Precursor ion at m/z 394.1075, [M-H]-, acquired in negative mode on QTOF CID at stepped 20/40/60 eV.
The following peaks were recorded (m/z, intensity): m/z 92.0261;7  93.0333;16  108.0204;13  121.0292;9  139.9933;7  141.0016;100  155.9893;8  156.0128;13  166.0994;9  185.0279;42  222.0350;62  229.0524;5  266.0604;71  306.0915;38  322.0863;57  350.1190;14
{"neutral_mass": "395.1151", "precursor_ion": "C17H20N3O6S-", "fragments": "350.1190 C16H20N3O4S-, 322.0863 C14H16N3O4S-, 306.0915 C14H16N3O3S-, 266.0604 C11H12N3O3S-, 185.0279 C8H9O3S-, 156.0128 C6H6NO2S-, 141.0016 C6H5O2S-, 93.0333 C6H5O-", "neutral_losses": "CO2 (carbon dioxide) to 350.1190", "formula": "C17H21N3O6S", "rdbe": "9", "groups": "carboxylic acid, sulfonamide, benzene ring, pyrazole", "smiles": "CCOc1ccc(S(=O)(=O)Nc2ccn(C3CCOCC3)n2)cc1C(=O)O"}
